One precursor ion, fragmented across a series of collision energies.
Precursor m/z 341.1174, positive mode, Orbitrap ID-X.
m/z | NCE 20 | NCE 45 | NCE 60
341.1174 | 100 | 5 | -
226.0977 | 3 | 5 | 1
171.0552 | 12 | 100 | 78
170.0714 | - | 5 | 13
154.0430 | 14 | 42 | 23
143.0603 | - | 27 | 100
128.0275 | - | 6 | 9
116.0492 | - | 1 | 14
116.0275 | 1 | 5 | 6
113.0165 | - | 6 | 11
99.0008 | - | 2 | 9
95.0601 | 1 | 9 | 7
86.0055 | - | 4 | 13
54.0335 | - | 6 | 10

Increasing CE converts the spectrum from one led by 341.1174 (C16H17N6OS+) to one led by 143.0603 (C9H7N2+).
{"adduct": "[M+H]+", "fragments": "171.0552 C10H7N2O+, 170.0714 C10H8N3+, 154.0430 C6H8N3S+, 143.0603 C9H7N2+, 116.0492 C8H6N+, 113.0165 C4H5N2S+, 54.0335 C3H4N+", "formula": "C16H16N6OS", "smiles": "n1cccn1-c1cccc(C(=O)NC2CN(c3nnc(C)s3)C2)c1"}
